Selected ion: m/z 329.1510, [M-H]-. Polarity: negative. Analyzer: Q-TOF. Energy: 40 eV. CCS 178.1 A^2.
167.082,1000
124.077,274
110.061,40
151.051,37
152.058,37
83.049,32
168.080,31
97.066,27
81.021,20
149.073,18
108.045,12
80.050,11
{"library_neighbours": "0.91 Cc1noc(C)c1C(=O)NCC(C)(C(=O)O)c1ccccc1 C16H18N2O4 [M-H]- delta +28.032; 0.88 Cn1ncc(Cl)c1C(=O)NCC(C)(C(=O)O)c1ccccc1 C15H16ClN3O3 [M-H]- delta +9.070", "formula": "C18H22N2O4", "groups": "carboxylic acid, amide, benzene ring", "smiles": "Cc1noc(C(C)C)c1C(=O)NCC(C)(C(=O)O)c1ccccc1", "name": "2-methyl-3-{[3-methyl-5-(propan-2-yl)-1,2-oxazol-4-yl]formamido}-2-phenylpropanoic acid"}
